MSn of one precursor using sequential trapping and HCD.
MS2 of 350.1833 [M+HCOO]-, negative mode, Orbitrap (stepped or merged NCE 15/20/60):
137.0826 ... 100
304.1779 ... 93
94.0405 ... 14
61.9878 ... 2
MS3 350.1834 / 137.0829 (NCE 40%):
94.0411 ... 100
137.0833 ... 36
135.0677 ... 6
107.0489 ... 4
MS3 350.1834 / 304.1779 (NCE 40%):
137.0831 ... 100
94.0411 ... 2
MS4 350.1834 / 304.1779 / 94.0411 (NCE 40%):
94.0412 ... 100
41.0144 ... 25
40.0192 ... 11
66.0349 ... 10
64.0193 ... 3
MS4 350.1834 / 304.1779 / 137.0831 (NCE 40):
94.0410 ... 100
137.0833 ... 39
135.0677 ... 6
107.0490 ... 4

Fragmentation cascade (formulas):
C16H24N5O4-, minus C10H15NO4 gives C6H9N4-
C16H24N5O4-, minus CH2O2 gives C15H22N5O2-, minus C11H18N2O2 gives C4H4N3-
C16H24N5O4-, minus CH2O2 gives C15H22N5O2-, minus C9H13NO2 gives C6H9N4-
Q: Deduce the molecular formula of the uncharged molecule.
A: C15H23N5O2
Q: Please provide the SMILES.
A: CC(=O)NC1(C(=O)N2CCC(c3ncn[nH]3)C2)CCCCC1
